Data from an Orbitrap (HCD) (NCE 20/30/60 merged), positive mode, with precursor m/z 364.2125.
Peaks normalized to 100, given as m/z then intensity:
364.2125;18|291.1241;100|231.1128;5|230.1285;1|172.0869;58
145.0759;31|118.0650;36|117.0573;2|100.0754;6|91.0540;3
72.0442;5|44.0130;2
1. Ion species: [M+H]+
2. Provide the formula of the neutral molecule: C21H25N5O
3. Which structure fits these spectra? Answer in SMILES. CCN(CC)C(=O)c1ccc(NCc2ccc(-n3cncn3)c(C)c2)cc1
